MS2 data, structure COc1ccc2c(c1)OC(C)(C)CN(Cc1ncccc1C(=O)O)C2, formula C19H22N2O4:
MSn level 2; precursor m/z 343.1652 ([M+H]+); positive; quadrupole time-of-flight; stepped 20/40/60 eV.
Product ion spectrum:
207.114:999 343.166:552 136.041:196 135.056:102 189.103:83 108.045:76 124.040:64 137.061:60 205.098:55 147.056:55 93.058:41 80.051:40
